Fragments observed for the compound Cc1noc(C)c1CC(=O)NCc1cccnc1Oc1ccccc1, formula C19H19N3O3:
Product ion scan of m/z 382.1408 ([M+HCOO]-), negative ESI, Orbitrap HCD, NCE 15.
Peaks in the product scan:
strong (>30%): 44.9976 336.1351 [C19H18N3O3-]
medium (5-30%): 93.0339 [C6H5O-]
